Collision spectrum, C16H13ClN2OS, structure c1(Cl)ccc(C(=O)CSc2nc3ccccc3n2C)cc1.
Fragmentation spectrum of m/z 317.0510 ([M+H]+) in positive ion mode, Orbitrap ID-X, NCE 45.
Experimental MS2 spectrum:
119.060	2
125.015	15
131.060	3
133.076	3
138.994	3
163.032	6
164.040	100
165.048	2
317.051	8
